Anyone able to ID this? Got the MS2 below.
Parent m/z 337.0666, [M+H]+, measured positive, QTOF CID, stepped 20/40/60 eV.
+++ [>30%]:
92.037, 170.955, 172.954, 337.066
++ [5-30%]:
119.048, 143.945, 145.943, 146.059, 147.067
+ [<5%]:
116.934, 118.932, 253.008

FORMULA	C14H17BrN4O
SMILES	CC1CN(c2nnc3ccc(Br)cn23)CC(C2CC2)O1
NAME	4-{6-bromo-[1,2,4]triazolo[4,3-a]pyridin-3-yl}-2-cyclopropyl-6-methylmorpholine
